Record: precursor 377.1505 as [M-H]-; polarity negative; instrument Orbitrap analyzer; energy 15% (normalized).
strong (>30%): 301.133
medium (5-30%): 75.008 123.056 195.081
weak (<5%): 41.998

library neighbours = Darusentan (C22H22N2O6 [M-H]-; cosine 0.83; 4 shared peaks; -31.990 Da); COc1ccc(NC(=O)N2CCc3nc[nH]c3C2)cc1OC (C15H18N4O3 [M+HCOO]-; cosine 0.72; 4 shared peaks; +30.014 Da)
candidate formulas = C22H22N2O4 (-0.5 ppm), C13H24FN6O4P (-0.8 ppm), C14H24ClFN6O3 (-1.2 ppm), C15H19FN8O3 (+3.6 ppm), C13H21F3N8S (+4.2 ppm); 49 CHNOPSFCl formulas within 5 ppm
formula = C22H22N2O4
class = Diphenylmethanes
smiles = COC(c1ccccc1)(c1ccccc1)C(Oc1nc(C)cc(C)n1)C(=O)O
name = Ambrisentan
